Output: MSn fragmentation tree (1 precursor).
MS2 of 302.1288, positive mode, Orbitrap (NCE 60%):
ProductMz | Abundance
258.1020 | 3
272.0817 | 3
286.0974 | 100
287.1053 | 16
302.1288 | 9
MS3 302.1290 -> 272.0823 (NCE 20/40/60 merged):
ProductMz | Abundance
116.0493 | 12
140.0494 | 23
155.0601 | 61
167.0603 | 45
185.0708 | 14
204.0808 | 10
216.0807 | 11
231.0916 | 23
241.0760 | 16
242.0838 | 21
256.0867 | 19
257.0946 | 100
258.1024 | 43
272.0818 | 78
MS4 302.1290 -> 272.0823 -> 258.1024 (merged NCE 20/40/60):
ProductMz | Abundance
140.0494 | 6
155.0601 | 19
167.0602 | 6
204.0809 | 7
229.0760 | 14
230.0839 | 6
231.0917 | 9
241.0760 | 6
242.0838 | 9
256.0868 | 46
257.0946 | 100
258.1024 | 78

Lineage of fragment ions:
C19H16N3O+ -(C2H6)-> C17H10N3O+
1. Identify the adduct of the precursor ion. [M+H]+
2. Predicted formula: C19H15N3O
3. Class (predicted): Organoheterocyclic compounds > Diazanaphthalenes
4. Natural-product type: Alkaloids / Tryptophan alkaloids
5. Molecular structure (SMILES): CN1C2=C3N=c4ccccc4=C3CCN2C(=O)c2ccccc21
6. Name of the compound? Dehydroevodiamine
7. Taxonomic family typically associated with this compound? Rutaceae
